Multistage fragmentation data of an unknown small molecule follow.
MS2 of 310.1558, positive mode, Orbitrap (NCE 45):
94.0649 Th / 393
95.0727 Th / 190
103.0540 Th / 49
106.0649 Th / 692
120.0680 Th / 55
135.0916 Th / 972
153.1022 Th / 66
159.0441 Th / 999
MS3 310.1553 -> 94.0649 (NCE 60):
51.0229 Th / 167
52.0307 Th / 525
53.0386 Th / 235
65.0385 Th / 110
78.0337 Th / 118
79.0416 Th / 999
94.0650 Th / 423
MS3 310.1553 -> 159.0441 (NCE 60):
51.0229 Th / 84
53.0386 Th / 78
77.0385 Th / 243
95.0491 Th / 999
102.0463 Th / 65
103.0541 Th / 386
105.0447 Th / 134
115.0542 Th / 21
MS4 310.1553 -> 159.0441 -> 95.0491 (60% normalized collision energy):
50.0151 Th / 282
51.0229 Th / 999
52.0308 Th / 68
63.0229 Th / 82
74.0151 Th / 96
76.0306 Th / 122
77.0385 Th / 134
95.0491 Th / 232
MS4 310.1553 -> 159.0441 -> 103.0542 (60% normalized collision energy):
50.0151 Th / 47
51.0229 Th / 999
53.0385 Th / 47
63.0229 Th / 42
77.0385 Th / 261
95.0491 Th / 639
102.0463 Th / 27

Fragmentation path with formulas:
C18H20N3O2+ -(C12H12N2O2)-> C6H8N+
C18H20N3O2+ -(C8H13N3)-> C10H7O2+ -(C2O2)-> C8H7+
Q: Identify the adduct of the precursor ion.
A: [M+H]+
Q: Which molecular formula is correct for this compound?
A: C18H19N3O2
Q: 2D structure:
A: Cc1c(C(=O)NCc2cccc(N(C)C)n2)oc2ccccc12
